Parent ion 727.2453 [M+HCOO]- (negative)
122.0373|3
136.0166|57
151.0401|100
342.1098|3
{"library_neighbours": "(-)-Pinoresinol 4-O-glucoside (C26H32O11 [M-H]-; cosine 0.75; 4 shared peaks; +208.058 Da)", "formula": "C32H42O16", "fragments": "151.0401 C8H7O3-", "class": "Lignans, neolignans and related compounds / Lignan glycosides", "np_class": "Shikimates and Phenylpropanoids / Lignans", "smiles": "COc1cc(C2OCC3C(c4ccc(OC5OC(CO)C(O)C(O)C5O)c(OC)c4)OCC23)ccc1OC1OC(CO)C(O)C(O)C1O", "name": "Pinoresinol diglucoside", "reported_from": "Eucommia ulmoides, Sedum sarmentosum, Eleutherococcus senticosus", "instrument": "Orbitrap ID-X", "collision_energy": "NCE 60"}
